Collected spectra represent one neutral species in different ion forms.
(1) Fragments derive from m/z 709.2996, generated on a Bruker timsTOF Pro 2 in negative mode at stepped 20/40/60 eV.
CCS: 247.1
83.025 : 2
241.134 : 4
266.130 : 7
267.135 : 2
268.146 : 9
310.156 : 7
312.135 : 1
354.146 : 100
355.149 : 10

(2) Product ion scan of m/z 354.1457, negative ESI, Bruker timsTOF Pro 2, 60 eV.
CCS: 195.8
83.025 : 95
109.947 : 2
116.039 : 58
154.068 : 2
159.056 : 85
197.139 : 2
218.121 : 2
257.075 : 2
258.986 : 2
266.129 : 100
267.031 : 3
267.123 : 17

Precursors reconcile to 355.1534 from 709.2996 as [2M-H]-, 355.1530 from 354.1457 as [M-H]-.
- MolecularFormula: C19H21N3O4
- Major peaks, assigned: from the [2M-H]- precursor, 354.146 C19H20N3O4-, 310.156 C18H20N3O2-, 268.146 C16H18N3O-, 266.130 C16H16N3O-
- Propose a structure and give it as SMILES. Cc1nc(-c2cccc(C(=O)N3C(C(=O)O)CC4CCCCC43)c2)no1
